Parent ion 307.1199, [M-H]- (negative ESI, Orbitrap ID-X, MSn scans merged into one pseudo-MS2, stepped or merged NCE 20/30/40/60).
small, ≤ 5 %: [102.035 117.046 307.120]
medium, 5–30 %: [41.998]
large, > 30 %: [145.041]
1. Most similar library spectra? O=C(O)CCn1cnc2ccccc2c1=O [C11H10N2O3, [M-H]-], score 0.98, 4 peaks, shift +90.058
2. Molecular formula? C17H16N4O2
3. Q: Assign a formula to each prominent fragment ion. 145.041 C8H5N2O-, 41.998 CNO-
4. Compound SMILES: O=C(NCCCn1cnc2ccccc2c1=O)c1ccncc1
